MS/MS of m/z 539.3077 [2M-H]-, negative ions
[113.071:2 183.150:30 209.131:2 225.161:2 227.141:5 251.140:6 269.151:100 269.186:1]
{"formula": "C13H22N2O4", "fragments": "269.151 C13H21N2O4-, 251.140 C13H19N2O3-, 183.150 C10H19N2O-", "rdbe": "4", "smiles": "CC(=O)N1CCCC1C(=O)NC(C)(C)CCC(=O)O", "name": "4-[(1-acetylpyrrolidin-2-yl)formamido]-4-methylpentanoic acid", "instrument": "Bruker timsTOF Pro 2", "collision_energy": "20/40/60 eV combined", "ccs": "229.1"}
